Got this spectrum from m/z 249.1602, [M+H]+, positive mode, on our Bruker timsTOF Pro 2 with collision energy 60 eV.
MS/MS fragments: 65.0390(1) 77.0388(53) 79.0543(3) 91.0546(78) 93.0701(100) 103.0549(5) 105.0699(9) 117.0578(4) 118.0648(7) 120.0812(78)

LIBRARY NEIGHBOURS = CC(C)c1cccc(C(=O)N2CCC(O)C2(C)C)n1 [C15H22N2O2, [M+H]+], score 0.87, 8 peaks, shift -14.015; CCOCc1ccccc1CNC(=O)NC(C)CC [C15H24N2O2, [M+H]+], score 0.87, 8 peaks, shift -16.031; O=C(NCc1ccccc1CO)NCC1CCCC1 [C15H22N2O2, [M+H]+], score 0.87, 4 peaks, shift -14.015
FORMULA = C14H20N2O2
PRECURSOR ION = C14H21N2O2+
FRAGMENTS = 120.0812 C8H10N+, 93.0701 C7H9+, 91.0546 C7H7+
SMILES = CC(=O)NCc1ccccc1CN1CCOCC1
NAME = N-({2-[(morpholin-4-yl)methyl]phenyl}methyl)acetamide
